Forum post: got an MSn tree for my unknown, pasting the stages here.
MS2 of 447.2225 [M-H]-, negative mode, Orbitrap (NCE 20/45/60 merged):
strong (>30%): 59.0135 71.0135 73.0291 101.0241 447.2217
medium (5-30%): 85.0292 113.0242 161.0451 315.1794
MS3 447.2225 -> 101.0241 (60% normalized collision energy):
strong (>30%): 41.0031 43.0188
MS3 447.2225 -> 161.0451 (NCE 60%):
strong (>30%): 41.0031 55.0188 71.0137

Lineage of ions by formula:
C21H35O10- -(C17H30O7)-> C4H5O3-
C21H35O10- -(C15H26O5)-> C6H9O5-
Q: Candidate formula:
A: C21H36O10
Q: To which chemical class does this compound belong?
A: Prenol lipids / Terpene glycosides
Q: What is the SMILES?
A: OC1C(OCC2OC(OCC3CCC4CC3C4(C)C)C(O)C(O)C2O)OCC1(O)CO
